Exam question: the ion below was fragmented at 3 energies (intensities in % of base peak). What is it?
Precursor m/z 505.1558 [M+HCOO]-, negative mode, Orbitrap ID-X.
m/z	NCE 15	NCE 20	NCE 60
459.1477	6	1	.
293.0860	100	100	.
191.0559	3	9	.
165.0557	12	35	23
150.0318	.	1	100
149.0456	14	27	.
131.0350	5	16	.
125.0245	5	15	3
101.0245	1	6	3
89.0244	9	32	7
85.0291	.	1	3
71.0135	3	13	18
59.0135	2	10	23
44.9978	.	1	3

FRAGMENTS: 165.0557 C9H9O3-; 150.0318 C8H6O3-; 149.0456 C5H9O5-; 131.0350 C5H7O4-; 125.0245 C6H5O3-; 89.0244 C3H5O3-; 71.0135 C3H3O2-; 59.0135 C2H3O2-
FORMULA: C20H28O12
SMILES: COc1cc(C(C)=O)ccc1OC1OC(COC2OCC(O)C(O)C2O)C(O)C(O)C1O
NAME: Neolloydosin
